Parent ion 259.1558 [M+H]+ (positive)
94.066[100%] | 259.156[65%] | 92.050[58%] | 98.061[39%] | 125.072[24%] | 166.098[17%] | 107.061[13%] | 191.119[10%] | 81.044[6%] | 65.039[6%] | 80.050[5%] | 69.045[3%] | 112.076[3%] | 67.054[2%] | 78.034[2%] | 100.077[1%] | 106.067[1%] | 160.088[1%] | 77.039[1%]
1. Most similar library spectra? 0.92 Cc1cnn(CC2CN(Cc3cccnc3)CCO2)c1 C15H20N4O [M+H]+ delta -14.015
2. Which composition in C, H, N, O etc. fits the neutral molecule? C14H18N4O
3. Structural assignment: c1cncc(CN2CCOC(Cn3cccn3)C2)c1
4. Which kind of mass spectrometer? Bruker timsTOF Pro 2
5. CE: 20/40/60 eV combined
6. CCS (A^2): 153.7
